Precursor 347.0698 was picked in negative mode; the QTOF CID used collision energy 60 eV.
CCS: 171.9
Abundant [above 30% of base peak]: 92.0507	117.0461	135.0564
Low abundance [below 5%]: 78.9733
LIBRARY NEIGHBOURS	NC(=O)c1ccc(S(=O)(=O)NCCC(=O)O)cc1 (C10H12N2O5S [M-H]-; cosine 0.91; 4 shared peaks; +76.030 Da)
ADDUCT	[M-H]-
FORMULA	C16H16N2O5S
PRECURSOR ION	C16H15N2O5S-
FRAGMENTS	92.0507 C6H6N-
GROUPS	carboxylic acid; amide; sulfonamide; benzene ring
SMILES	N(CC(C(=O)O)c1ccccc1)S(=O)(=O)c1ccc(C(N)=O)cc1
